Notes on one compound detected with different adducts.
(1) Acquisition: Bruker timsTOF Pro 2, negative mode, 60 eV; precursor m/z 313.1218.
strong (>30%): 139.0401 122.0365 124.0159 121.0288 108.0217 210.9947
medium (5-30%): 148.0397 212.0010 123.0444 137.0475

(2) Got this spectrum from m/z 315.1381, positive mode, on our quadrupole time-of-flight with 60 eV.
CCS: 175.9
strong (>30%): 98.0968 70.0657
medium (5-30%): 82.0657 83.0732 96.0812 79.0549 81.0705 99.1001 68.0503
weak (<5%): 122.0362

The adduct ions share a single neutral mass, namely 314.1291 from 313.1218 as [M-H]-; 314.1308 from 315.1381 as [M+H]+.
- Empirical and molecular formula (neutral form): C14H22N2O4S
- Product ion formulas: from the [M-H]- precursor, 212.0010 C8H6NO4S-, 123.0444 C7H7O2-, 122.0365 C7H6O2-, 121.0288 C7H5O2-
- Write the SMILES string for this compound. COc1cc(OC)cc(S(=O)(=O)NC2CCCNC2C)c1
